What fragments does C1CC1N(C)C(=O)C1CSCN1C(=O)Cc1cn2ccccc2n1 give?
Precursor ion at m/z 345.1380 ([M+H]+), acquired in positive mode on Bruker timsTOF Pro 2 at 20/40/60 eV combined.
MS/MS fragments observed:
ABUNDANT (>30%): 131.061 [C8H7N2+] / 159.056 [C9H7N2O+] / 345.139 [C17H21N4O2S+]
LESS ABUNDANT (5-30%): 105.045 [C6H5N2+] / 246.070 [C12H12N3OS+] / 274.065 [C13H12N3O2S+]
LOW ABUNDANCE (<5%): 78.034 [C5H4N+] / 88.021 [C3H6NS+] / 171.056 [C10H7N2O+]
